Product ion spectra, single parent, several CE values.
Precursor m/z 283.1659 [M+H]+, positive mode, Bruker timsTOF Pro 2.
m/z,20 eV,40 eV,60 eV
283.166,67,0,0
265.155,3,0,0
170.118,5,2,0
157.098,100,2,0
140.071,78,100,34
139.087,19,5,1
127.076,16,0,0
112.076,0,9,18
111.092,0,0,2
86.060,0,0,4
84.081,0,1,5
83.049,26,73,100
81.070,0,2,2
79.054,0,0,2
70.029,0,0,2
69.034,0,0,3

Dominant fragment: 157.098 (C7H13N2O2+) at low energy, 83.049 (C5H7O+) at high energy.
FRAGMENTS: 157.098 C7H13N2O2+; 140.071 C7H10NO2+; 139.087 C7H11N2O+; 127.076 C7H11O2+; 112.076 C6H10NO+; 83.049 C5H7O+
FORMULA: C14H22N2O4
SMILES: C1(CC(=O)NCCN2C(=O)CCCC2=O)CCOCC1
